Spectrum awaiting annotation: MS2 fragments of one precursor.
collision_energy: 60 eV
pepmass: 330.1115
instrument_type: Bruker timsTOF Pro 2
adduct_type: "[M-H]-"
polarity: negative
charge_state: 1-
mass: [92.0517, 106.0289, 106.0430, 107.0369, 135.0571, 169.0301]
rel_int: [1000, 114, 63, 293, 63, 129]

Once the [M-H]- adduct is accounted for, M = 330.1115 + 1.0073 = 331.1188 Da.
Accurate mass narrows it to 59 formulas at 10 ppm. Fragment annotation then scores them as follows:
C17H13N7O +1.9 ppm, 100%
C16H18ClN5O -3.7 ppm, 100%
C16H17N3O5 +5.9 ppm, 100%
While C16H18ClN5O and C17H13N7O explain an equal share of the peaks, the assignment goes to C16H18ClN5O (-3.7 ppm, RDBE 10).
Which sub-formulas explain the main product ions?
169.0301 C6H6ClN4-, loss of C10H11NO
107.0369 C4H3N4-, loss of C12H14ClNO
106.0289 C6H4NO-, loss of C10H13ClN4
92.0517 C6H6N-, loss of C10H11ClN4O
Annotated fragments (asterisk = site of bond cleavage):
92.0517 *Nc1ccccc1
Result: 1-(6-amino-5-chloropyrimidin-4-yl)-N-phenylpiperidine-3-carboxamide | C16H18ClN5O | C1CCN(c2ncnc(N)c2Cl)CC1C(=O)Nc1ccccc1
